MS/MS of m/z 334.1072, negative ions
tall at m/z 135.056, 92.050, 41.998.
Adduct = [M+Cl]-
Candidate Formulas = C15H25NOS2 (+0.1 ppm), C15H17N5O2 (-1.4 ppm), C14H21NO6 (+3.0 ppm), C10H20F3N5S (-4.5 ppm), C9H23Cl2N7 (-4.7 ppm); 12 CHNOPSFCl formulas within 5 ppm
Formula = C15H17N5O2
Precursor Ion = C15H17ClN5O2-
Diagnostic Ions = 41.998 = cyanate
Smiles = n1(C)nnc2c1CC(C(=O)Nc1ccc(C(N)=O)cc1)CC2
Instrument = Orbitrap ID-X
Collision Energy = NCE 60
